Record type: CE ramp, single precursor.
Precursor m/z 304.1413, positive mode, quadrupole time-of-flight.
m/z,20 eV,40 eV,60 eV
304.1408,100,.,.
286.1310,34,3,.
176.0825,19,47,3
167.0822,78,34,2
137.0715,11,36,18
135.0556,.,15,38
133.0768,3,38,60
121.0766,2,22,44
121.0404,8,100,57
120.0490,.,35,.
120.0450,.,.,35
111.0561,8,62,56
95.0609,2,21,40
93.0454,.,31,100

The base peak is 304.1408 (C14H18N5O3+) when the collision energy is low and 93.0454 (C5H5N2+) when it is high.
{"adduct": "[M+H]+", "fragments": "286.1310 C14H16N5O2+, 176.0825 C9H10N3O+, 167.0822 C8H11N2O2+, 137.0715 C7H9N2O+, 135.0556 C7H7N2O+, 133.0768 C8H9N2+, 121.0766 C7H9N2+, 121.0404 C6H5N2O+", "formula": "C14H17N5O3", "smiles": "c1(C)ccc(C(=O)NC2COCC2Oc2cnn(C)c2)nn1"}
